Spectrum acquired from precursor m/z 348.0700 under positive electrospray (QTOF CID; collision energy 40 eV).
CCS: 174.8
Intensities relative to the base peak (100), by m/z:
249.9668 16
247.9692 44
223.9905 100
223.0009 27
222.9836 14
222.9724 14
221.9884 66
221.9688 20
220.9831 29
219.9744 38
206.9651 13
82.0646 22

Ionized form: [M+H]+
Give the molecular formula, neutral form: C16H18BrN3O
Functional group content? amide; primary amine; benzene ring; pyridine; pyrrolidine; aryl bromide
Molecular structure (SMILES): Cc1cc(C(=O)N2CCC(CN)C2)c2cc(Br)ccc2n1
